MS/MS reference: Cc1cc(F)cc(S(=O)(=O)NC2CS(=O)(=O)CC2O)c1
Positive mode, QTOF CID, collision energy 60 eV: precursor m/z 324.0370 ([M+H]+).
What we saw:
strong (>30%): 109.045 [C7H6F+] 83.030
medium (5-30%): 89.040
weak (<5%): 69.057 [C4H7N+]
